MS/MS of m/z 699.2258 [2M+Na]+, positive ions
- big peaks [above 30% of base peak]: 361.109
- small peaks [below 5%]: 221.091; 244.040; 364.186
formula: C18H15FN4O2
precursor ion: C36H30F2N8NaO4+
smiles: O=C1CC(c2nc(-c3ccc(F)cc3)no2)CN1Cc1ccccn1
instrument: Bruker timsTOF Pro 2
collision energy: 60 eV
ccs: 244.7
